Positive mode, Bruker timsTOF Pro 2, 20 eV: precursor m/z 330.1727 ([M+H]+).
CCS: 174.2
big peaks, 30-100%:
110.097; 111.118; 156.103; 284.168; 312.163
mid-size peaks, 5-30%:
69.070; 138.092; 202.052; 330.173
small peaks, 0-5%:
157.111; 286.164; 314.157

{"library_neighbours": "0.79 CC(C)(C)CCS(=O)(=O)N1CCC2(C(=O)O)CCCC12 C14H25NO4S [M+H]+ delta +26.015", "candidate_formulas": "C16H27NO4S (-2.0 ppm), C12H20F5N5 (+4.7 ppm), C16H25ClFN3O (-4.8 ppm); 35 CHNOPSFCl formulas within 10 ppm", "formula": "C16H27NO4S", "fragments": "312.163 C16H26NO3S+, 284.168 C15H26NO2S+, 156.103 C8H14NO2+", "smiles": "CC1(CS(=O)(=O)N2CCC3(C(=O)O)CCCC23)CCCCC1"}
